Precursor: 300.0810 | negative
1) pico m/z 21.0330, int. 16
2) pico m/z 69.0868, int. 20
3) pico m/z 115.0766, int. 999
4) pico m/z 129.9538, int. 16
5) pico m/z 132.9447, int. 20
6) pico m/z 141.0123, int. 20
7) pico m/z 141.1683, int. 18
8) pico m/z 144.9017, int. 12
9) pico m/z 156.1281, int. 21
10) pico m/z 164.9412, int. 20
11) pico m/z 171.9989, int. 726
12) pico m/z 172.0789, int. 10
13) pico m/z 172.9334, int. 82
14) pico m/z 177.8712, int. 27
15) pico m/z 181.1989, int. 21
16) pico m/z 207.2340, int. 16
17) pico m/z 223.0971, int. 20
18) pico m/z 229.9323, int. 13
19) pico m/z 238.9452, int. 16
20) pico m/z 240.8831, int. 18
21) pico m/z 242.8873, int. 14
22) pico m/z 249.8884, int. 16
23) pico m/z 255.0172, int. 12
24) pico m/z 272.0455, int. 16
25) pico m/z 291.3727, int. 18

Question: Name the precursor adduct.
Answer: [M-H]-
Question: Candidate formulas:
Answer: C14H17ClFNO3 (+0.6 ppm), C12H16FN3O3S (-4.5 ppm), C12H13F6NO (-6.2 ppm), C10H13ClFN7O (+9.5 ppm); 43 CHNOPSFCl formulas within 10 ppm
Question: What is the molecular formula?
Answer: C14H17ClFNO3
Question: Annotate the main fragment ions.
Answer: 171.9989 C7H4ClFNO-; 115.0766 C6H11O2-
Question: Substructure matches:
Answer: carboxylic acid; amide; benzene ring; aryl fluoride; aryl chloride
Question: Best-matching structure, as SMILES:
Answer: CC(C)CC(CNC(=O)c1cccc(F)c1Cl)C(=O)O
Question: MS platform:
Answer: Bruker timsTOF Pro 2
Question: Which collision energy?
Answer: 40 eV
Question: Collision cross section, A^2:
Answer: 171.7
